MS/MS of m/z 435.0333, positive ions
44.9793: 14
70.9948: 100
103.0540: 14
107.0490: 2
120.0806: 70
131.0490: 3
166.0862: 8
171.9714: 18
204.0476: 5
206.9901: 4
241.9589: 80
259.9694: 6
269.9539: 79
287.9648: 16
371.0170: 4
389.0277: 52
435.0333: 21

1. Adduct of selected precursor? [M+H]+
2. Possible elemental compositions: C20H16Cl2N2O3S (+0.4 ppm), C14H5F3N10O2S (-2.2 ppm), C13H17F2O10PS (+2.8 ppm); 187 CHNOPSFCl formulas within 5 ppm
3. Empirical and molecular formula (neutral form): C20H16Cl2N2O3S
4. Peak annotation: 269.9539 C11H6Cl2NOS+; 241.9589 C10H6Cl2NS+; 120.0806 C8H10N+
5. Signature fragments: 120.0806 = phenylalanine immonium
6. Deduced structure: O=C(Cc1csc(-c2c(Cl)cccc2Cl)n1)NC(Cc1ccccc1)C(=O)O
7. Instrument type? Orbitrap ID-X
8. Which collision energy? merged NCE 20/30/60
